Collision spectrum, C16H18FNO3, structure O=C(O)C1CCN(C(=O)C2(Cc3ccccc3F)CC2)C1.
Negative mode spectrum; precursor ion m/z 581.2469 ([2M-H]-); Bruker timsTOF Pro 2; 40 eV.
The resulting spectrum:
{"MZ": [172.076, 226.123, 290.120],
 "RelativeIntensity": [4, 10, 100],
 "ion": ["C11H10NO-", "C15H16NO-", "C16H17FNO3-"]}
Collision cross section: 235.3
